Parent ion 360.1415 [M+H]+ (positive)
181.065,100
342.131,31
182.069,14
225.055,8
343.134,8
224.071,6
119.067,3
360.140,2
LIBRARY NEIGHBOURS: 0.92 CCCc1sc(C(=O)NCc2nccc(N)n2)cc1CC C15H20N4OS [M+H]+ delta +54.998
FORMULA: C20H19F2NO3
RDBE: 11
SMILES: CC1(C)C(CNC(=O)c2ccccc2-c2ccccc2C(=O)O)C1(F)F
NAME: 2'-{[(2,2-difluoro-3,3-dimethylcyclopropyl)methyl]carbamoyl}-[1,1'-biphenyl]-2-carboxylic acid
INSTRUMENT: Bruker timsTOF Pro 2
COLLISION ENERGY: 20 eV
CCS: 182.1
